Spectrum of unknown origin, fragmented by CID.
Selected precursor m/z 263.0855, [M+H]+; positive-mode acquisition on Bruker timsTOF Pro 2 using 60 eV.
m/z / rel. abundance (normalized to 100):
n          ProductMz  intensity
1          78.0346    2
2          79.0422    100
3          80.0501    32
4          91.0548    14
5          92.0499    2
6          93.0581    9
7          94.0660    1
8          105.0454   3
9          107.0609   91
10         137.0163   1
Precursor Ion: C13H15N2O2S+
Fragments: 107.0609 C6H7N2+, 93.0581 C6H7N+, 91.0548 C7H7+, 80.0501 C5H6N+, 79.0422 C5H5N+
Formula: C13H14N2O2S
Groups: sulfonamide, benzene ring, pyridine
Smiles: O=S(=O)(Cc1ccccc1)NCc1cccnc1
